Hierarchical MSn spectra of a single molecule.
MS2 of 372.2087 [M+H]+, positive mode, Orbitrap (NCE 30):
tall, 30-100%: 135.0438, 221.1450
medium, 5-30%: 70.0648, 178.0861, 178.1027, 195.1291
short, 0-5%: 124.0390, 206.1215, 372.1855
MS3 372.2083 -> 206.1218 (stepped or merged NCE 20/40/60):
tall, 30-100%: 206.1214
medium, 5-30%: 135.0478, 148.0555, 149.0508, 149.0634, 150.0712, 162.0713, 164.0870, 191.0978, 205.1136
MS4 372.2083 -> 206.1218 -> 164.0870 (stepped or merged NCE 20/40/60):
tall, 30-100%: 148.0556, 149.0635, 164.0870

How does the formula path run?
C21H27FN3O2+ -(C9H12NO2)-> C12H15FN2+ -(C2H4N)-> C10H11FN+
Assigned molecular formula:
C21H26FN3O2
Any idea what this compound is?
N-{1-[5-fluoro-2-(4-methylpiperazin-1-yl)phenyl]ethyl}-2-methoxybenzamide
Resolved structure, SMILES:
COc1ccccc1C(=O)NC(C)c1cc(F)ccc1N1CCN(C)CC1
